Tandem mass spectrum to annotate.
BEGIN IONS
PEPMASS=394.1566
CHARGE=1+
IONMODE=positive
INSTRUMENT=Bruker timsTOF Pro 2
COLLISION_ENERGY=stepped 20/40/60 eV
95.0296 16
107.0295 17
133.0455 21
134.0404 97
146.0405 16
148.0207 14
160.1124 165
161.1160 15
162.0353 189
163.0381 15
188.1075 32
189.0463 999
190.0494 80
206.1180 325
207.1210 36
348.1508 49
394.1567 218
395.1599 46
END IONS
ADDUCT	[M+H]+
FORMULA	C22H20FN3O3
SMILES	O=C(c1c[nH]nc1-c1ccc(F)cc1)N1CCC(C(=O)O)(c2ccccc2)CC1
NAME	1-[3-(4-fluorophenyl)-1H-pyrazole-4-carbonyl]-4-phenylpiperidine-4-carboxylic acid
